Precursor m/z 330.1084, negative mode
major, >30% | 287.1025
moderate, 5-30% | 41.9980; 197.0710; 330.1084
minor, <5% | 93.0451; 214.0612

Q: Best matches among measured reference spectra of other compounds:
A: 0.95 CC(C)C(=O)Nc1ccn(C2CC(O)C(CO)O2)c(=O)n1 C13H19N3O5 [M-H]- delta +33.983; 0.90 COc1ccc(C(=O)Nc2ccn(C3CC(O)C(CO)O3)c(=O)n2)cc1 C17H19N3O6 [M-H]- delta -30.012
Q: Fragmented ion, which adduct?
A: [M-H]-
Q: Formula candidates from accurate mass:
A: C10H22ClN3O7 (+3.2 ppm), C16H17N3O5 (-3.5 ppm), C8H19ClFN7O4 (-4.3 ppm), C12H18F5N3S (+4.6 ppm); 27 CHNOPSFCl formulas within 5 ppm
Q: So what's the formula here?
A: C16H17N3O5
Q: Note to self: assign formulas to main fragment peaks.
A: 287.1025 C15H15N2O4-, 214.0612 C11H8N3O2-, 41.9980 CNO-
Q: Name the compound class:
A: Nucleosides, nucleotides, and analogues > Pyrimidine nucleosides > Pyrimidine 2-deoxyribonucleosides
Q: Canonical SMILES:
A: O=C(Nc1ccn(C2CC(O)C(CO)O2)c(=O)n1)c1ccccc1
Q: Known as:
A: N4-Benzoyl-2'-deoxycytidine
Q: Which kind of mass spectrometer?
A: Orbitrap ID-X
Q: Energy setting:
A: 30% (normalized)
